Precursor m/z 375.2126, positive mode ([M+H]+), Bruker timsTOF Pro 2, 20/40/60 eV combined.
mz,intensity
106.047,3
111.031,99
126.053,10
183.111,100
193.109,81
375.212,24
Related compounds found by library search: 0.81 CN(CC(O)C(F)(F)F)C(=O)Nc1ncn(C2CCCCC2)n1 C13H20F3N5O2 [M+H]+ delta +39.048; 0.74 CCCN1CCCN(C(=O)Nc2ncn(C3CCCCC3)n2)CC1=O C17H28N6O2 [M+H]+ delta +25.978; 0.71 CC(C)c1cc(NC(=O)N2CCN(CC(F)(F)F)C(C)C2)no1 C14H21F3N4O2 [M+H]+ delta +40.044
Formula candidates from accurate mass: C19H35O3PS (+2.3 ppm), C16H25F3N6O (+3.0 ppm), C20H32ClFO3 (+7.8 ppm); 57 CHNOPSFCl formulas within 10 ppm
Chemical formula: C16H25F3N6O
What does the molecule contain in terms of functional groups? tertiary amine; urea; piperazine; trifluoromethyl
Give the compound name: N-(1-cyclohexyl-1H-1,2,4-triazol-3-yl)-3-methyl-4-(2,2,2-trifluoroethyl)piperazine-1-carboxamide
Inferred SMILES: CC1CN(C(=O)Nc2ncn(C3CCCCC3)n2)CCN1CC(F)(F)F
